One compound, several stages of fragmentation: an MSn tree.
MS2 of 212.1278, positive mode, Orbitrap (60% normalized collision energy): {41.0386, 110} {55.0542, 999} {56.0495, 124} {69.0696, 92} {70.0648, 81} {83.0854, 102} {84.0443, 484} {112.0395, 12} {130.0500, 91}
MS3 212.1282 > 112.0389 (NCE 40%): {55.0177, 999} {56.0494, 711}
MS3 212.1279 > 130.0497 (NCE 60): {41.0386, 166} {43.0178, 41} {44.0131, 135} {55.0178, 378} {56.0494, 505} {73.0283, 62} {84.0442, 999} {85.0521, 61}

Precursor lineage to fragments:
C11H18NO3+ -(C6H12O)-> C5H6NO2+
C11H18NO3+ -(C6H10)-> C5H8NO3+
- Adduct: [M+H]+
- Top-ranked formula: C11H17NO3
- SMILES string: O=C(O)C1CC(=O)N(C2CCCCC2)C1
